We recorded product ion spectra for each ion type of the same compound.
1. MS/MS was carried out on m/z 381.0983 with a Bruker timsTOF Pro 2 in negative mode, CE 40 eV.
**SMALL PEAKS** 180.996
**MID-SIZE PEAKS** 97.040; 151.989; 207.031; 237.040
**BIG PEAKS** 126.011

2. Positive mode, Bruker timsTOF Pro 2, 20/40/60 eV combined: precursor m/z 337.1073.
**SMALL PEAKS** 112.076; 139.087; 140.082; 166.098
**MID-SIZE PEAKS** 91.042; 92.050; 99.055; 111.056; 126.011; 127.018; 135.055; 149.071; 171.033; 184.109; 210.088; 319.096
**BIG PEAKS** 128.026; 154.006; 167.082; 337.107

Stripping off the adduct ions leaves 336.1001 from 381.0983 as [M+HCOO]-, 336.1000 from 337.1073 as [M+H]+.
formula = C15H17ClN4O3
fragments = from the [M+HCOO]- precursor, 151.989 C7H3ClNO-, 126.011 C6H5ClN-, 97.040 C4H5N2O-
smiles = Cn1cc(OC2COCC2NC(=O)Cc2ccncc2Cl)cn1
